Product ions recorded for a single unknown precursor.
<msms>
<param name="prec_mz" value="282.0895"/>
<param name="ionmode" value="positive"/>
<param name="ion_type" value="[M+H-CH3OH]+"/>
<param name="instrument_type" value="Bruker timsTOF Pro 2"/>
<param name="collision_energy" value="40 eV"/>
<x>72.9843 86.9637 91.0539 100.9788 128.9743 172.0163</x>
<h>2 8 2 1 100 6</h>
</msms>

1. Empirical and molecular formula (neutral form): C15H20ClNO4
2. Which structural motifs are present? amide, methoxy, morpholine, furan, aryl chloride
3. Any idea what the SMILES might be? c1(Cl)occc1C(=O)N1CCOCC1C1CCCC1OC
